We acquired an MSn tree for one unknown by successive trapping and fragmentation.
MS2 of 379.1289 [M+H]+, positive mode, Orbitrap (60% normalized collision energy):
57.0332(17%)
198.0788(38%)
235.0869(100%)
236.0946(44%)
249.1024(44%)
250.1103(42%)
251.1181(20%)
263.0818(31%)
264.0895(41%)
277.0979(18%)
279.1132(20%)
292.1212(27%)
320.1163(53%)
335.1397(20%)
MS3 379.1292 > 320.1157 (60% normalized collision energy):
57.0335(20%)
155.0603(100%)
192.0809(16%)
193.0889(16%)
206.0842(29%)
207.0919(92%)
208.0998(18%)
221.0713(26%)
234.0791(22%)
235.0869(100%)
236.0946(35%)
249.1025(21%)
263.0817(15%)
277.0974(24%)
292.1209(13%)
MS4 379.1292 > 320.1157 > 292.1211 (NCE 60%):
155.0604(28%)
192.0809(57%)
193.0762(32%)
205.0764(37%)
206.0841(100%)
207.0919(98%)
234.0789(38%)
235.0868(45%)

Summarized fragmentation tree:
C21H19N2O5+ -(C2H3O2)-> C19H16N2O3+ -(CO)-> C18H16N2O2+
Formula: C21H18N2O5. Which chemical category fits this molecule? Alkaloids and derivatives > Camptothecins. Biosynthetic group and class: Alkaloids; Tryptophan alkaloids. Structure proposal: CCC1(O)C(=O)OCc2c1cc1n(c2=O)Cc2cc3c(OC)cccc3nc2-1. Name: 9-Methoxycamptothecin. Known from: Nothapodytes nimmoniana, Ophiorrhiza pumila, Mappia foetida, Ophiorrhiza liukiuensis and others.
